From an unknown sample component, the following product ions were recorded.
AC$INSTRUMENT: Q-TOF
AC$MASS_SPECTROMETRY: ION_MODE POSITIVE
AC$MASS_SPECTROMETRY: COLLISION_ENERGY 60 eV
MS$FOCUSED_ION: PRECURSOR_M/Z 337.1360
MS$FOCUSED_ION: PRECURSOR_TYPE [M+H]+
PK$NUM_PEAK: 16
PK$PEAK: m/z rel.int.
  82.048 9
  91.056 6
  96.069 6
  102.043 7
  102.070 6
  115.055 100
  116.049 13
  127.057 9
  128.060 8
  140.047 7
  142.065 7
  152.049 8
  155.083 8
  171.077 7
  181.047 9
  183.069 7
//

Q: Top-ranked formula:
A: C17H18F2N2O3
Q: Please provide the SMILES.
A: CC(O)CN(CC(F)F)C(=O)c1noc2c1CCc1ccccc1-2
